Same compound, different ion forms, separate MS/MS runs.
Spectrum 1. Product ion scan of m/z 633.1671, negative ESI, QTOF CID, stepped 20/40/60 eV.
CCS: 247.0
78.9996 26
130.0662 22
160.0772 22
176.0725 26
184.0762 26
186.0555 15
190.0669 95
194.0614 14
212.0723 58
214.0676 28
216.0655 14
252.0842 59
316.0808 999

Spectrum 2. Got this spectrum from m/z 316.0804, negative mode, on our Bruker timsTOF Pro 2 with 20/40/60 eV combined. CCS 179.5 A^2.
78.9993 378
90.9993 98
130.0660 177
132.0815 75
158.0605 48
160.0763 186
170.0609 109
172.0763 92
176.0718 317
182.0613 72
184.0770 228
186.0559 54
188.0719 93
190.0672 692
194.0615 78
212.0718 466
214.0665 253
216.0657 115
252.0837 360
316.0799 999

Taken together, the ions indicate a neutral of 317.0872 from 633.1671 as [2M-H]-; 317.0877 from 316.0804 as [M-H]-.
{"formula": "C14H14F3NO4", "fragments": "from the [M-H]- precursor, 252.0837 C13H12F2NO2-, 212.0718 C13H10NO2-, 184.0770 C12H10NO-, 176.0718 C10H10NO2-, 160.0763 C10H10NO-", "smiles": "O=C(O)C1Cc2ccccc2CN1C(=O)COCC(F)(F)F"}
